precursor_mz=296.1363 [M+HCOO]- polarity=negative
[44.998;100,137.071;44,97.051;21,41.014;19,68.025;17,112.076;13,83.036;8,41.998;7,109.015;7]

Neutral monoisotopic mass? 251.1382
Possible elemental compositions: C11H17N5O2 (-0.5 ppm), C11H25NOS2 (+1.4 ppm), C6H18ClN9 (+2.9 ppm), C10H21NO6 (+4.8 ppm)
Predicted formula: C11H17N5O2
Note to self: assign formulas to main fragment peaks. 112.076 C6H10NO-, 109.015 C3HN4O-, 97.051 C3H5N4-, 83.036 C2H3N4-, 68.025 C2H2N3-, 41.998 CNO-
Elucidated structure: CNC(=O)Cn1cnc(NC(=O)CCC2CC2)n1
MS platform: Orbitrap ID-X
CE: 60% (normalized)
